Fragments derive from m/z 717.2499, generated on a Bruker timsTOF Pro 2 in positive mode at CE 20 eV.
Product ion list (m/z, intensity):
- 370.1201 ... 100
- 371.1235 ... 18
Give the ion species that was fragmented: [2M+Na]+. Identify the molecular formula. C17H21N3O3S.
